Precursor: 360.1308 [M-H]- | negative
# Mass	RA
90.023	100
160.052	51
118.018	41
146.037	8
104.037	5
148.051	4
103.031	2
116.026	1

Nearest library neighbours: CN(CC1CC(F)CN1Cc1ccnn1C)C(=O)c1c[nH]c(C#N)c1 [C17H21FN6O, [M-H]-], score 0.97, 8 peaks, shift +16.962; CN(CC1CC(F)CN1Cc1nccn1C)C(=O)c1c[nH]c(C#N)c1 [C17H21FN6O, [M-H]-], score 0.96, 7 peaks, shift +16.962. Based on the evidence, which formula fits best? C17H20FN5OS. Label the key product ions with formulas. 160.052 C8H6N3O-; 148.051 C7H6N3O-; 146.037 C7H4N3O-. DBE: 10. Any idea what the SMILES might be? Cc1nc(CN2CC(F)CC2CN(C)C(=O)c2c[nH]c(C#N)c2)cs1. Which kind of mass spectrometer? Bruker timsTOF Pro 2. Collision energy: 60 eV. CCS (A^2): 185.2.
